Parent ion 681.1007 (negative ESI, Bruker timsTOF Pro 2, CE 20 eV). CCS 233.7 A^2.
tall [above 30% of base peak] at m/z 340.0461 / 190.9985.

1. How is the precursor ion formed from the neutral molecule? [2M-H]-
2. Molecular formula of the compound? C15H13F2NO4S
3. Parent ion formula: C30H25F4N2O8S2-
4. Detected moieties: carboxylic acid; sulfonamide; benzene ring
5. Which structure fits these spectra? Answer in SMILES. O=C(O)C(NS(=O)(=O)c1cccc(C(F)F)c1)c1ccccc1
6. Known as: (2S)-2-[3-(difluoromethyl)benzenesulfonamido]-2-phenylacetic acid
